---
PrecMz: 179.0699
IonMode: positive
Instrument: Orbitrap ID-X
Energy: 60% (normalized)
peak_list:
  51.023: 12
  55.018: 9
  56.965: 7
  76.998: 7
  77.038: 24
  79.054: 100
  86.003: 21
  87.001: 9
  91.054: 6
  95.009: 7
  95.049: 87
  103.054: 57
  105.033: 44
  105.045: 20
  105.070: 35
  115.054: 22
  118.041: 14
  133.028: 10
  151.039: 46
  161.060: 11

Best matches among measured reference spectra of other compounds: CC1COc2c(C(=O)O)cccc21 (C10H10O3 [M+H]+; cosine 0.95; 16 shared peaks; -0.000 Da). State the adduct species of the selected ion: [M+H]+. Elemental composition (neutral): C10H10O3. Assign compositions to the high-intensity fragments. 151.039 C8H7O3+; 115.054 C9H7+; 105.070 C8H9+; 105.033 C7H5O+; 103.054 C8H7+; 95.049 C6H7O+; 79.054 C6H7+; 77.038 C6H5+. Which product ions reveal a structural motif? 105.033 = benzoyl; 77.038 = phenyl. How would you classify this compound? Coumarans. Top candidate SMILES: CC1Cc2cccc(C(=O)O)c2O1.
